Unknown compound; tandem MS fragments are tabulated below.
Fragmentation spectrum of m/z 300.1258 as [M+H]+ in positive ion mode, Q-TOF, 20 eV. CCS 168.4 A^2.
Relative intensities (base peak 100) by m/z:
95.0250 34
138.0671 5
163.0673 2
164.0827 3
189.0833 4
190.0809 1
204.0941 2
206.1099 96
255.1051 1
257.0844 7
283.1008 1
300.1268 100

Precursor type [M+H]+; M(neutral) = 300.1258 - 1.0073 = 299.1185 Da.
29 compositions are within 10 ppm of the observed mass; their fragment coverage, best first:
C7H16ClF2N9 0.0 ppm, 99%
C15H14FN5O +1.0 ppm, 99%
C12H15F2N5O2 -2.9 ppm, 95%
Fragment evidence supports C15H14FN5O and C7H16ClF2N9 equally; accepted formula C15H14FN5O at +1.0 ppm with RDBE 11.
Peak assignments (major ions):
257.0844 C13H10FN4O+, loss of C2H5N
206.1099 C11H13FN3+, loss of C4H2N2O
189.0833 C11H10FN2+, loss of C4H5N3O
138.0671 C6H8N3O+, loss of C9H7FN2
95.0250 C4H3N2O+, loss of C11H12FN3
Best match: N#Cc1c(F)cccc1N1CCN(C(=O)c2cc[nH]n2)CC1 [C15H14FN5O]
